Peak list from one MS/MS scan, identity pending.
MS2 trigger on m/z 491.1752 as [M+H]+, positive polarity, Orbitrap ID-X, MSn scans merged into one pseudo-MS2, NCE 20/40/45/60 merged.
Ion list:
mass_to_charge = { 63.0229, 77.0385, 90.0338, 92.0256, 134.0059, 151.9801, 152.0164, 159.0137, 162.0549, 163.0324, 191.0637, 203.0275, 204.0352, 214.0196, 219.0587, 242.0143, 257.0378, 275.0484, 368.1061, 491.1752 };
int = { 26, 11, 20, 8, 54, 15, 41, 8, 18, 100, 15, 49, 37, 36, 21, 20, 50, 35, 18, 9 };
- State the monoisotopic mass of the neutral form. 490.1675
- Best-matching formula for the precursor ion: C26H27N4O4S+
- What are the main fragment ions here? 257.0378 C13H9N2O2S+; 242.0143 C12H6N2O2S+; 219.0587 C11H11N2OS+; 214.0196 C11H6N2OS+; 204.0352 C10H8N2OS+; 203.0275 C10H7N2OS+; 90.0338 C6H4N+; 63.0229 C5H3+
- formula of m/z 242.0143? C12H6N2O2S+
- Neutral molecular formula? C26H26N4O4S
- Total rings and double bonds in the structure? 16
- Deduced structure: COc1cccc(NC(=O)C2CCCN(c3nc4ccsc4c(=O)n3-c3cccc(OC)c3)C2)c1
- Identity: N-(3-METHOXYPHENYL)-1-[3-(3-METHOXYPHENYL)-4-OXO-3H,4H-THIENO[3,2-D]PYRIMIDIN-2-YL]PIPERIDINE-3-CARBOXAMIDE
